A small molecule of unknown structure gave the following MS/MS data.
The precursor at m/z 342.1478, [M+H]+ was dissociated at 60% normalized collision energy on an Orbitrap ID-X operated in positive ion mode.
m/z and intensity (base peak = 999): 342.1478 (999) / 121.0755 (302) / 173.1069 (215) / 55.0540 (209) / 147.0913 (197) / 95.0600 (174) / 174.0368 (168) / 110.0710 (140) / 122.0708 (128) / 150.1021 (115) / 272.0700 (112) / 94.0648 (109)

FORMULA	C18H20ClN5
SMILES	Cc1cc(N2CCC(C)CC2)n2nc(-c3ccc(Cl)cc3)nc2n1
NAME	1-[2-(4-CHLOROPHENYL)-5-METHYL-[1,2,4]TRIAZOLO[1,5-A]PYRIMIDIN-7-YL]-4-METHYLPIPERIDINE
